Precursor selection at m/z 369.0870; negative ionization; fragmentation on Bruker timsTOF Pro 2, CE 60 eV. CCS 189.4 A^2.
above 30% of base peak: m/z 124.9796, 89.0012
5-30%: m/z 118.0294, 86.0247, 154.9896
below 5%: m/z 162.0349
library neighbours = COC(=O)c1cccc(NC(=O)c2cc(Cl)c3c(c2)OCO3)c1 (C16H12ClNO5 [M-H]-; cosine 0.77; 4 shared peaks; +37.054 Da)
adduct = [M-H]-
candidate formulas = C16H19ClN2O6 (+3.0 ppm), C15H19F4O4P (-3.9 ppm), C16H20Cl2N4O2 (-5.6 ppm), C11H16F6N2O5 (-5.6 ppm), C12H12F6N6O (-9.2 ppm); 141 CHNOPSFCl formulas within 10 ppm
formula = C16H19ClN2O6
fragments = 154.9896 C7H4ClO2-; 124.9796 C6H2ClO-; 118.0294 C7H4NO-; 86.0247 C3H4NO2-
smiles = CN(CC(=O)O)CC1CN(C(=O)c2cc(Cl)c3c(c2)OCO3)CCO1
